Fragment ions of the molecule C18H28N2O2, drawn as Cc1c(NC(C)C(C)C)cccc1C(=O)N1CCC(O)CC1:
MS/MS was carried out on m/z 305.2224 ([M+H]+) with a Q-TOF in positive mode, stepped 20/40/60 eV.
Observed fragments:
77.040:2 79.055:3 84.082:6 106.066:13 118.066:3 128.072:7 134.061:4 134.097:3 146.097:2 176.144:9 204.139:51 305.223:100
